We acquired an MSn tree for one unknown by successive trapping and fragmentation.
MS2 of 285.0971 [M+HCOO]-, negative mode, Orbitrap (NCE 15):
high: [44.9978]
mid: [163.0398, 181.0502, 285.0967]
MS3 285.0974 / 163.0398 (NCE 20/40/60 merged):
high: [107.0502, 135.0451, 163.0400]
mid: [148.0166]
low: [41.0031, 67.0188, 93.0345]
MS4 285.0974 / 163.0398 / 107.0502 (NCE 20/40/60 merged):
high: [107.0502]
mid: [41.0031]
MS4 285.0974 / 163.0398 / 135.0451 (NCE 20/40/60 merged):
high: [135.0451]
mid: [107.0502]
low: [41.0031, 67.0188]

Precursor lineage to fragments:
C13H17O7-, minus C4H10O4 gives C9H7O3-, minus C2O2 gives C7H7O-
C13H17O7-, minus C4H10O4 gives C9H7O3-, minus CO gives C8H7O2-
FORMULA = C12H16O5
CLASS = Carbonyl compounds
SMILES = CC(C)(O)C1OC1C1=CC(=O)C2(C)OC2C1O
NAME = Acremine I
